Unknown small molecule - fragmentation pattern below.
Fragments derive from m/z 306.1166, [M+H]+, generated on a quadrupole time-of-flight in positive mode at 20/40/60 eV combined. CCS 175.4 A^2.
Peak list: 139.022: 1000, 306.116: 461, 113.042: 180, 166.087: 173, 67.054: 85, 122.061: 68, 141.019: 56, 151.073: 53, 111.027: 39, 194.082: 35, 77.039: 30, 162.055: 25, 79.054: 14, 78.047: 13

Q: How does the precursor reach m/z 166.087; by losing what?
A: C7H8OS
Q: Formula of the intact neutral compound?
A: C16H19NO3S
Q: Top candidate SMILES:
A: COc1cc(C)c(NC(=O)c2cc(C)c(C)s2)cc1OC
